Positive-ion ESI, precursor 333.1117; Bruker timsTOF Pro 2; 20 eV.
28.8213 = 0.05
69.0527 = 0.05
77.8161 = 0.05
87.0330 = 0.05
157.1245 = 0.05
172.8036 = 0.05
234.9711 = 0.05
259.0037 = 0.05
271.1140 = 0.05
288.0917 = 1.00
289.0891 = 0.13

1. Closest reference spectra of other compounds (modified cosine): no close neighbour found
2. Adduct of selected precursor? [M+H]+
3. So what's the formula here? C16H17ClN4O2
4. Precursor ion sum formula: C16H18ClN4O2+
5. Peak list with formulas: 289.0891 C14H14ClN4O+, 288.0917 C15H15ClN3O+
6. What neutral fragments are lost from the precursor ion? CH3NO (formamide (or NH3 + CO)) to 288.0917
7. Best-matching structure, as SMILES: NC(=O)C1(NC(=O)c2ccn(-c3ccccc3Cl)n2)CCCC1
